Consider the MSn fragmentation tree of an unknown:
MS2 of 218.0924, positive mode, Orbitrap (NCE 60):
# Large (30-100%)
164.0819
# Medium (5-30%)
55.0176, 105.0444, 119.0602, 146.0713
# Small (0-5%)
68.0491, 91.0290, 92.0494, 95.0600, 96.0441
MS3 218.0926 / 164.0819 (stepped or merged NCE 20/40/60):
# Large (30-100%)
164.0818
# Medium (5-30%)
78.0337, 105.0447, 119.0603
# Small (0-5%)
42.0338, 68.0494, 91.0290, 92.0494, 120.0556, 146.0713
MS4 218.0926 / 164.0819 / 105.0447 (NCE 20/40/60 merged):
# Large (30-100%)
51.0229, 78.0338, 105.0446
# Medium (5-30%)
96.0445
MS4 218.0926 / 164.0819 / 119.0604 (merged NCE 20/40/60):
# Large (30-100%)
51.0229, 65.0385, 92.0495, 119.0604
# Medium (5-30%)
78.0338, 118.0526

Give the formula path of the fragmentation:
C11H12N3O2+, minus C3H2O gives C8H10N3O+, minus C2H5NO gives C6H5N2+
C11H12N3O2+, minus C3H2O gives C8H10N3O+, minus CH3NO gives C7H7N2+
Precursor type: [M+H-H2O]+
Composition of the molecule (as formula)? C11H13N3O3
Annotation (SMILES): c1(C)cc(=O)n(CCC(=O)O)c2nn(C)cc12
